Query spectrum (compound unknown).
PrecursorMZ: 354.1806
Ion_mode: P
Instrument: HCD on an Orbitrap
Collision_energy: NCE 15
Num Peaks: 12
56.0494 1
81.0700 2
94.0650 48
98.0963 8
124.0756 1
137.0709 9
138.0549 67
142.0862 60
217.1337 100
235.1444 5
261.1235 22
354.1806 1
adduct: [M+H]+
neutral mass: 353.1739
formula: C20H23N3O3
smiles: O=C(Nc1ccccc1)NC1CCCC(OC(=O)Nc2ccccc2)C1
